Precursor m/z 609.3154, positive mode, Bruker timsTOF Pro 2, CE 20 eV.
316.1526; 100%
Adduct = [2M+Na]+
Neutral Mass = 293.1627
Formula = C16H23NO4
Fragments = 316.1526 C16H23NNaO4+
Rdbe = 6
